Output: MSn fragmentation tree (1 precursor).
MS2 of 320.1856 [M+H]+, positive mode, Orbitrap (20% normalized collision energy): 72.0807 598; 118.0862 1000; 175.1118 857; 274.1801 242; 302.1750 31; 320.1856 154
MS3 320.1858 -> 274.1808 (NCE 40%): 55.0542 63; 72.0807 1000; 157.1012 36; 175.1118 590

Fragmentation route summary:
C18H26NO4+ -(CH2O2)-> C17H24NO2+
FORMULA	C18H25NO4
SMILES	CC(C)C(NC(=O)Cc1ccc2c(c1)CCC(C)(C)O2)C(=O)O
